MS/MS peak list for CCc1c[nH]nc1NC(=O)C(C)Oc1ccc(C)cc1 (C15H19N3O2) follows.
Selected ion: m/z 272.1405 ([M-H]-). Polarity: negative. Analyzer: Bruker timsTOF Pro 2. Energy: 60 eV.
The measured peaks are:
[77.040,5%]
[92.026,2%]
[105.034,8%]
[106.043,13%]
[107.051,100%]
[110.073,18%]
[121.028,7%]
[136.052,9%]
CCS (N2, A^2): 169.8
